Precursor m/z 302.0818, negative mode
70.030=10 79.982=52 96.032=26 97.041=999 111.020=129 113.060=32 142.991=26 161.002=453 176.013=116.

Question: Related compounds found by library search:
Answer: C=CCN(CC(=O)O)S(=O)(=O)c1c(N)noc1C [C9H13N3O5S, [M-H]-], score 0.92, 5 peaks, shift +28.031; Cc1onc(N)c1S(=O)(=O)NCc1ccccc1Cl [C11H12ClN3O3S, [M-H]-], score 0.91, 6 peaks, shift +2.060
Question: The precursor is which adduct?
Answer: [M-H]-
Question: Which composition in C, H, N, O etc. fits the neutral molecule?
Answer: C11H17N3O5S
Question: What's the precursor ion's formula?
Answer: C11H16N3O5S-
Question: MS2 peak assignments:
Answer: 176.013 C4H6N3O3S-; 161.002 C4H5N2O3S-; 113.060 C6H9O2-; 97.041 C4H5N2O-; 79.982 H2NO2S-
Question: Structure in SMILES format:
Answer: CCC1(C(=O)O)CCCN1S(=O)(=O)c1c(N)noc1C
Question: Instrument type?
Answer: Bruker timsTOF Pro 2
Question: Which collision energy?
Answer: 40 eV
Question: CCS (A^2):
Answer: 161.2
